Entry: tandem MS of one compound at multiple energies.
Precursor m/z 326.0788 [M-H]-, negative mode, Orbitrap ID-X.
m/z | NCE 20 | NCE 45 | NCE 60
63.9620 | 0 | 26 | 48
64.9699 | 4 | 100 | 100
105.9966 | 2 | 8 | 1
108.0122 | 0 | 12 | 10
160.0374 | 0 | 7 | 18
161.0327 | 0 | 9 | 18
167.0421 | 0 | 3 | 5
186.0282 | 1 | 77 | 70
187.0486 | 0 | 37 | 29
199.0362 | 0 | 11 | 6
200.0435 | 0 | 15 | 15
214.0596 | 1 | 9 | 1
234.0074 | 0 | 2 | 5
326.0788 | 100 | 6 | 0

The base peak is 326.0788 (C11H15F3N3O3S-) when the collision energy is low and 64.9699 (HO2S-) when it is high.
Proposed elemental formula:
C11H16F3N3O3S
Any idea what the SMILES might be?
CCNS(=O)(=O)c1ccc(C(F)(F)F)nc1NCCOC
